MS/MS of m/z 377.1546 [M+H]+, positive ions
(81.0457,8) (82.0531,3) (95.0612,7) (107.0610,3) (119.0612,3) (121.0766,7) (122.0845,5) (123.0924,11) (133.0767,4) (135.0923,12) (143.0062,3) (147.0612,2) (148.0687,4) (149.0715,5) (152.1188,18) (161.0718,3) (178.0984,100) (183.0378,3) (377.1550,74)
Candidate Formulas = C13H30Cl2N4O2S (+1.8 ppm), C19H22ClFN4O (+1.9 ppm), C15H27ClF2O6 (+2.4 ppm), C18H27Cl2FN2O (-3.0 ppm), C24H24O2S (-6.3 ppm); 109 CHNOPSFCl formulas within 10 ppm
Formula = C19H22ClFN4O
Groups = urea, benzene ring, piperidine, imidazole, aryl fluoride, aryl chloride
Smiles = O=C(NCC1(c2ccc(F)cc2Cl)CC1)N1CCCC(c2ncc[nH]2)C1
Instrument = Bruker timsTOF Pro 2
Collision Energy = stepped 20/40/60 eV
Ccs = 180.8
